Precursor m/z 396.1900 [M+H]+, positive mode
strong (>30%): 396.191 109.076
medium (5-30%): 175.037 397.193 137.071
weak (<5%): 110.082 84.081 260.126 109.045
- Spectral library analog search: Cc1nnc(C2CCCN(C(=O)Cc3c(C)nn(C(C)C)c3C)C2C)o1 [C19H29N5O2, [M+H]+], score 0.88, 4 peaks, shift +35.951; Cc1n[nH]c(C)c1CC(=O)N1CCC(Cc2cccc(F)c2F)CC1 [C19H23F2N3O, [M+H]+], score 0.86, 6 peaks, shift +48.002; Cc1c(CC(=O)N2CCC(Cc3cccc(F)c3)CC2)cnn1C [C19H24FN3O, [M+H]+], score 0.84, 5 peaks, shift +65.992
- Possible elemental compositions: C20H24F3N3O2 (+1.7 ppm), C12H23F2N9O4 (-3.5 ppm), C18H26FN5O2S (+9.1 ppm), C20H30FN3S2 (-9.6 ppm); 84 CHNOPSFCl formulas within 10 ppm
- Molecular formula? C20H24F3N3O2
- Fragment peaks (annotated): 175.037 C8H6F3O+; 137.071 C7H9N2O+; 109.076 C6H9N2+
- Anyone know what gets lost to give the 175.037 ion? C12H19N3O
- Structure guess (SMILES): Cc1n[nH]c(C)c1CC(=O)N1CCCC1(C)Cc1ccc(OC(F)(F)F)cc1
- MS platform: Bruker timsTOF Pro 2
- CE: stepped 20/40/60 eV
- CCS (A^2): 187.1
